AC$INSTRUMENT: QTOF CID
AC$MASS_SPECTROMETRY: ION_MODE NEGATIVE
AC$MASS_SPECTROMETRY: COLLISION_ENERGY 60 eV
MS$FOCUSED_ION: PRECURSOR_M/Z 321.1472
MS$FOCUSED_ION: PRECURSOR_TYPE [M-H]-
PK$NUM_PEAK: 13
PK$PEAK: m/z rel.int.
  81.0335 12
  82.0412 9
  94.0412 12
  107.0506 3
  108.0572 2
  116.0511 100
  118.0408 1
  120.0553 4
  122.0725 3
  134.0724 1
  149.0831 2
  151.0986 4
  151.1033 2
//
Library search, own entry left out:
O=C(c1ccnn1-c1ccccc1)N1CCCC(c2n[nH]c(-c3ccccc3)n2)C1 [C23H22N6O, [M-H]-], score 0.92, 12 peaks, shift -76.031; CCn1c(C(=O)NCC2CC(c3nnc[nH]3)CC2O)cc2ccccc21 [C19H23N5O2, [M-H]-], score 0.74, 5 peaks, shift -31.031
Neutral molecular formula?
C17H18N6O
Main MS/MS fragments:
94.0412 C4H4N3-, 82.0412 C3H4N3-, 81.0335 C5H5O-
Best-matching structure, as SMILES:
O=C(c1ccnn1-c1ccccc1)N1CCCC(c2nnc[nH]2)C1
Chemical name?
1-(1-phenyl-1H-pyrazole-5-carbonyl)-3-(4H-1,2,4-triazol-3-yl)piperidine
